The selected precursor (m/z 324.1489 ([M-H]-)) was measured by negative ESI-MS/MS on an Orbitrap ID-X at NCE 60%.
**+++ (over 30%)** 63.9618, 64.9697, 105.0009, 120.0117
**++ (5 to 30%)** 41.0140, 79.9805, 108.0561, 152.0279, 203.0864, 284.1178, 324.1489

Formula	C14H23N5O2S
Smiles	C1CCn2c1nnc2CN1CCCC(NS(=O)(=O)C2CC2)C1
Name	N-[1-({5H,6H,7H-pyrrolo[2,1-c][1,2,4]triazol-3-yl}methyl)piperidin-3-yl]cyclopropanesulfonamide
